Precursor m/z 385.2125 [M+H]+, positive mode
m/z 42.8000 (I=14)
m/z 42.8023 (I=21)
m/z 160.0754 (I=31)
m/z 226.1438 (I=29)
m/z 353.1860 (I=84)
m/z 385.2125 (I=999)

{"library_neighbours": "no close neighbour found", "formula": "C22H28N2O4", "fragments": "353.1860 C21H25N2O3+, 160.0754 C10H10NO+", "class": "Indolizidines", "smiles": "C12(CCN3CC(CC)C(C(=COC)C(=O)OC)CC31)C(=O)Nc1ccccc12", "instrument": "Orbitrap ID-X", "collision_energy": "NCE 20"}
